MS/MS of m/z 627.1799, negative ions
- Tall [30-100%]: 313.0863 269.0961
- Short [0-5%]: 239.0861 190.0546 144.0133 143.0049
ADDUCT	[2M-H]-
FORMULA	C13H18N2O5S
SMILES	Cn1cc(S(=O)(=O)N2CCC3(CCOC3)C2)cc1C(=O)O
NAME	1-methyl-4-{2-oxa-7-azaspiro[4.4]nonane-7-sulfonyl}-1H-pyrrole-2-carboxylic acid
INSTRUMENT	Bruker timsTOF Pro 2
COLLISION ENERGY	stepped 20/40/60 eV
CCS	233.7
